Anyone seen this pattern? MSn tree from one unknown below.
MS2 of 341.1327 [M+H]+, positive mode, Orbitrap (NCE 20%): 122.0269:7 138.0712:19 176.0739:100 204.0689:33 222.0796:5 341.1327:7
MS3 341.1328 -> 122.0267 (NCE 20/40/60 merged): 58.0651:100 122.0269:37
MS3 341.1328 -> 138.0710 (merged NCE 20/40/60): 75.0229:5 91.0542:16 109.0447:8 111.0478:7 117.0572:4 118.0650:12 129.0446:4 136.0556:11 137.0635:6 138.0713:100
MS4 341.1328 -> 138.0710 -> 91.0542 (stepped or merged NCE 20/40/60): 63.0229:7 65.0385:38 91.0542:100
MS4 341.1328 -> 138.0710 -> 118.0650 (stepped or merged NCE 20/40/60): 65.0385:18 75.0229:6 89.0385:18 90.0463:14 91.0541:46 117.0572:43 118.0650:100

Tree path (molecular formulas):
C16H22FN2O3S+ -(C13H14FNO)-> C3H8NO2S+
C16H22FN2O3S+ -(C8H13NO3S)-> C8H9FN+ -(CH2FN)-> C7H7+
C16H22FN2O3S+ -(C8H13NO3S)-> C8H9FN+ -(FH)-> C8H8N+
Q: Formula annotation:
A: C16H21FN2O3S
Q: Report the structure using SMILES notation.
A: CCS(=O)(=O)N1CCC(C(=O)N2CCc3cc(F)ccc32)CC1
